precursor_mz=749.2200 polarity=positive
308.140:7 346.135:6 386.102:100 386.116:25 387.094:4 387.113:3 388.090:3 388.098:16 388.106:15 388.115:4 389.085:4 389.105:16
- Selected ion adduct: [2M+Na]+
- Give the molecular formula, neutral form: C18H19ClFN3O2
- Output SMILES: CC(C)(C)C(=O)Nc1ccc(C(=O)NCc2ccc(Cl)cc2F)cn1
- Instrument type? Bruker timsTOF Pro 2
- Which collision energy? 60 eV
- CCS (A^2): 265.0
